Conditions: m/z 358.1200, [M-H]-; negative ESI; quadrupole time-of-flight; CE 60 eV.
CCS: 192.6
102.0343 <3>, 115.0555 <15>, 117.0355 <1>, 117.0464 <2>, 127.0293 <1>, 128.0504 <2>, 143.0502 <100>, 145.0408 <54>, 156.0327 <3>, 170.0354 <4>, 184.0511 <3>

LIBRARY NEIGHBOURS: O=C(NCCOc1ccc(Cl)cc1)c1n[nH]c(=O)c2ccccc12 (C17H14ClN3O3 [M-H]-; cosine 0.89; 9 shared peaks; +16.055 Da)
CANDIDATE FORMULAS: C21H17N3O3 (+0.8 ppm), C20H22ClNO3 (-4.3 ppm), C12H24F2N3O3PS (+8.0 ppm); 83 CHNOPSFCl formulas within 10 ppm
FORMULA: C21H17N3O3
FRAGMENTS: 170.0354 C9H4N3O-, 156.0327 C9H4N2O-, 145.0408 C8H5N2O-, 143.0502 C10H7O-, 115.0555 C9H7-
GROUPS: amide, benzene ring
SMILES: O=C(NCCOc1ccc2ccccc2c1)c1n[nH]c(=O)c2ccccc12
NAME: N-[2-(naphthalen-2-yloxy)ethyl]-4-oxo-3,4-dihydrophthalazine-1-carboxamide
